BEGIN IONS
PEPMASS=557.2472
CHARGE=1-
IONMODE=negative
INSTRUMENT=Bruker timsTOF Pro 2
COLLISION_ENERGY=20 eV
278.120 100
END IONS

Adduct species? [2M-H]-. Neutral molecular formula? C15H18FNO3.
